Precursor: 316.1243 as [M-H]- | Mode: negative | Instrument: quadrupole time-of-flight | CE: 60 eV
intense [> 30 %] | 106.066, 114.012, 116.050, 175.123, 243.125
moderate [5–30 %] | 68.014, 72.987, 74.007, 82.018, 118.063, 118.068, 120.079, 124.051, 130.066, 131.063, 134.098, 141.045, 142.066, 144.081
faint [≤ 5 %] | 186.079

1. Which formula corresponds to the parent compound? C15H19N5OS
2. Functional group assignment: aniline nitrogen; urea; benzene ring
3. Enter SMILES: Cc1nnc(NC(=O)N2Cc3ccccc3N(C)CC2C)s1
